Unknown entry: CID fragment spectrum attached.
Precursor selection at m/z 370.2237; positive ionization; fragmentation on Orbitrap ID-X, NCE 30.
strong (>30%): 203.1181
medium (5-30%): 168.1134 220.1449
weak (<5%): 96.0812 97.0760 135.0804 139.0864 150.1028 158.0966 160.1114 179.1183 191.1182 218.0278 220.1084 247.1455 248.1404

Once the [M+H]+ adduct is accounted for, M = 370.2237 - 1.0073 = 369.2164 Da.
Got 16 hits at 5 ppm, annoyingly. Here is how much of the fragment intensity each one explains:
C20H27N5O2 -0.1 ppm, 99%
C11H29FN9O2P -0.4 ppm, 93%
C15H28ClN9 +2.2 ppm, 78%
C17H28FN5O3 -3.2 ppm, 99%
C18H32N3O3P -4.6 ppm, 99%
Parsimony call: C20H27N5O2 (-0.1 ppm, RDBE 10) beats C17H28FN5O3, which covers the fragments equally but needs more heteroatom kinds.
MS2 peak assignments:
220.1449 C12H18N3O+, loss of C8H10N2O
220.1084 C11H14N3O2+, loss of C9H14N2
203.1181 C12H15N2O+, loss of C8H13N3O
168.1134 C8H14N3O+, loss of C12H14N2O
158.0966 C11H12N+, loss of C9H16N4O2
Candidate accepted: Cc1noc(C2CCCN(C(=O)NCC3CCN(c4ccccc4)C3)C2)n1, C20H27N5O2.
